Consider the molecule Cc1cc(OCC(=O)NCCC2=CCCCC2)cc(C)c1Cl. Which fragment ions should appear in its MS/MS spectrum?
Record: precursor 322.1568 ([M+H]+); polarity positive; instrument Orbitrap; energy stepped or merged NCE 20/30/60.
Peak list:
42.0337 (11) [C2H4N+]
67.0539 (82) [C5H7+]
81.0696 (6) [C6H9+]
103.0541 (4) [C8H7+]
105.0696 (6) [C8H9+]
109.1010 (48) [C8H13+]
133.0644 (3) [C9H9O+]
139.0307 (9) [C8H8Cl+]
141.0463 (8) [C8H10Cl+]
157.0414 (17) [C8H10ClO+]
167.0369 (8)
169.0416 (35) [C9H10ClO+]
197.0364 (21) [C10H10ClO2+]
214.0631 (48) [C10H13ClNO2+]
226.0630 (16) [C11H13ClNO2+]
322.1569 (100) [C18H25ClNO2+]
